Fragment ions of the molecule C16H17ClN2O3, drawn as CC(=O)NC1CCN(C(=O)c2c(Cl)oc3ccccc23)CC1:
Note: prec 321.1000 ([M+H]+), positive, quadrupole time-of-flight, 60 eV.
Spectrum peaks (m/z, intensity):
123.000|1.00
178.990|0.37
150.995|0.08
